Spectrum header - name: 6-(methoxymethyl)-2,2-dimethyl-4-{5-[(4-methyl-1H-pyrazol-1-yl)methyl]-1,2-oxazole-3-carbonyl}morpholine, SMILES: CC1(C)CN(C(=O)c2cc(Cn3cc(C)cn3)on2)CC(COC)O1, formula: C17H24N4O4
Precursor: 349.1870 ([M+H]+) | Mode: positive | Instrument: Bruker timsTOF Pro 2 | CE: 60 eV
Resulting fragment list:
77.040[0.14] / 80.050[0.17] / 82.066[0.15] / 84.082[0.14] / 92.050[0.11] / 94.066[0.14] / 95.061[1.00] / 109.076[0.12] / 119.061[0.13] / 121.075[0.13] / 123.092[0.34] / 133.076[0.17] / 135.092[0.21] / 146.072[0.14] / 151.087[0.25] / 162.064[0.21]
